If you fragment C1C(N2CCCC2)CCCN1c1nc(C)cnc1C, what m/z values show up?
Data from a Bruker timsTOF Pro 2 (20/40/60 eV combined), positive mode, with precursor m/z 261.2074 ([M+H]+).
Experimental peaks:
m/z       I(rel)    Annotation
80.050    0.11      C5H6N+
107.061   0.18      C6H7N2+
136.088   0.20      C7H10N3+
146.073   0.02      C8H8N3+
147.081   0.03      C8H9N3+
148.087   0.05      C8H10N3+
161.095   0.02      C9H11N3+
162.103   0.15      C9H12N3+
190.135   1.00      C11H16N3+
261.208   0.21      C15H25N4+
Collision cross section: 157.3
